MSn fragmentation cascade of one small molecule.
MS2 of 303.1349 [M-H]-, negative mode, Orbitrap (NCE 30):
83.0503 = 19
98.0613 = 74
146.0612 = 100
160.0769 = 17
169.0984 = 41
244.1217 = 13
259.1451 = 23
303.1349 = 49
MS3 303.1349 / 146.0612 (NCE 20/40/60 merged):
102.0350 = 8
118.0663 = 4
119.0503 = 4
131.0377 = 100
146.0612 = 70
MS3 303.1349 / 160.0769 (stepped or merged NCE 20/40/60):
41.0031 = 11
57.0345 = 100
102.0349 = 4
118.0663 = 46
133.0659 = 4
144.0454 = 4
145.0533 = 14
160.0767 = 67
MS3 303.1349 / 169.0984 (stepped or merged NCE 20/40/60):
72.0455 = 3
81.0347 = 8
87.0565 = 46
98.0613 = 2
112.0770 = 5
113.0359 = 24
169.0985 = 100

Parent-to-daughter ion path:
C16H19N2O4-, minus C7H11NO3 gives C9H8NO-
C16H19N2O4-, minus C6H9NO3 gives C10H10NO-
C16H19N2O4-, minus C8H6O2 gives C8H13N2O2-
Provide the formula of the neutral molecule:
C16H20N2O4
Predicted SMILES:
C(c1ccc(C(=O)O)cc1)N(C)C(=O)CN1CCCCC1=O
